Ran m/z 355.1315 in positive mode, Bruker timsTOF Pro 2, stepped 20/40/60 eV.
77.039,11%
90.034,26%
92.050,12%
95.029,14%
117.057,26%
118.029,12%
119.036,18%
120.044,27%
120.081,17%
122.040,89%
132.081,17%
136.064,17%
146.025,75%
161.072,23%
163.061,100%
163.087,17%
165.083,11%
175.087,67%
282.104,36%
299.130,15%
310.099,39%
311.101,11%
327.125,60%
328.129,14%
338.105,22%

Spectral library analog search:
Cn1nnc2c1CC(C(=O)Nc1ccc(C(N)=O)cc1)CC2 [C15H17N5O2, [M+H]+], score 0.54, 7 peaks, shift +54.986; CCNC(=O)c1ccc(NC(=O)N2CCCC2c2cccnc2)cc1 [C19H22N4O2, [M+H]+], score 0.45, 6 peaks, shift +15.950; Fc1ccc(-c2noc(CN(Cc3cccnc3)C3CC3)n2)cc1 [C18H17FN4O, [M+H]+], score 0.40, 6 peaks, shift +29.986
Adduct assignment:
[M+H]+
Q: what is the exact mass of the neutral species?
354.1241
Which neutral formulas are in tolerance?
C17H15FN6O2 (+0.5 ppm), C24H18O3 (-3.9 ppm), C20H22N2S2 (+5.0 ppm); 90 CHNOPSFCl formulas within 10 ppm
Formula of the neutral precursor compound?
C17H15FN6O2
Ion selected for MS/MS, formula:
C17H16FN6O2+
Any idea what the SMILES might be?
CC(C(=O)Nc1ccc(C(N)=O)cc1)n1nnc(-c2ccc(F)cc2)n1
